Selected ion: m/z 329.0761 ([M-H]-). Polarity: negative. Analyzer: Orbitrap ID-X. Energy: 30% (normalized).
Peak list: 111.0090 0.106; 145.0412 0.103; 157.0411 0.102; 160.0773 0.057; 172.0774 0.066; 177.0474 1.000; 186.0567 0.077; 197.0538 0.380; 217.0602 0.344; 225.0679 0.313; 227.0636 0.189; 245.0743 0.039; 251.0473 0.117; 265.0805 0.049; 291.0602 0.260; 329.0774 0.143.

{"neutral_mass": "330.0827", "precursor_ion": "C14H12F3N2O4-", "fragments": "217.0602 C9H8F3N2O-, 177.0474 C9H6FN2O-, 157.0411 C9H5N2O-, 145.0412 C8H5N2O-, 111.0090 C5H3O3-", "formula": "C14H13F3N2O4", "rdbe": "8", "groups": "carboxylic acid, amide, benzene ring, trifluoromethyl", "smiles": "O=C(NCC(F)(F)F)c1ccccc1NC(=O)C1CC1C(=O)O"}
